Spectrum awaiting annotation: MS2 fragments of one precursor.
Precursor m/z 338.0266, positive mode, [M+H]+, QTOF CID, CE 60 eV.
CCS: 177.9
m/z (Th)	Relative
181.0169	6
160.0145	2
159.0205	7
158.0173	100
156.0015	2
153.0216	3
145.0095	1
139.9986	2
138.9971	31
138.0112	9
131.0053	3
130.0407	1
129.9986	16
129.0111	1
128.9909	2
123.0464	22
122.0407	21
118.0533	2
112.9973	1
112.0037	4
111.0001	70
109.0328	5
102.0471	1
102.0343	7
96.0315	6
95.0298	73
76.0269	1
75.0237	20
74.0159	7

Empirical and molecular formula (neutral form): C15H10Cl2FN3O. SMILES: Fc1ccc(NCc2nnc(-c3cccc(Cl)c3)o2)c(Cl)c1. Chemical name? 2-chloro-N-{[5-(3-chlorophenyl)-1,3,4-oxadiazol-2-yl]methyl}-4-fluoroaniline.
